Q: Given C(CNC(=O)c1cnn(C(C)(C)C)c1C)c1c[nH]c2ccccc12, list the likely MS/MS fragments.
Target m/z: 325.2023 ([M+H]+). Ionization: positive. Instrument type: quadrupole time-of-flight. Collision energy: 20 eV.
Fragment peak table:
269.1402 (100, C15H17N4O+), 165.1030 (88, C9H13N2O+), 109.0402 (83, C5H5N2O+), 144.0815 (59, C10H10N+), 161.1080 (20, C10H13N2+), 252.1138 (14, C15H14N3O+), 325.2026 (12, C19H25N4O+)
Collision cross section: 179.0
